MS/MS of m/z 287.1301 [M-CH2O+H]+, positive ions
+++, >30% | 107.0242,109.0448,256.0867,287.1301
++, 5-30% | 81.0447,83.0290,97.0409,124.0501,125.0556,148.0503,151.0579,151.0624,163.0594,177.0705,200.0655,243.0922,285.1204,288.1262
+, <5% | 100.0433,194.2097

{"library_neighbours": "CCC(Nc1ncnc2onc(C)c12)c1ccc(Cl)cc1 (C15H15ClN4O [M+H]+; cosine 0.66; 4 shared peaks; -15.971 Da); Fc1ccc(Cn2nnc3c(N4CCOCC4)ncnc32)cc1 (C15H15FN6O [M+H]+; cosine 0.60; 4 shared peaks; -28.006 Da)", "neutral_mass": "316.1336", "formula": "C16H17FN4O2", "diagnostic_ions": "109.0448 = fluorobenzyl", "rdbe": "10", "groups": "methoxy; benzene ring; pyrimidine; aryl fluoride", "name": "N-[1-(2-fluorophenyl)-1-methoxypropan-2-yl]-3-methyl-[1,2]oxazolo[5,4-d]pyrimidin-4-amine", "smiles": "COC(c1ccccc1F)C(C)Nc1ncnc2onc(C)c12", "instrument": "Bruker timsTOF Pro 2", "collision_energy": "stepped 20/40/60 eV", "ccs": "160.6"}
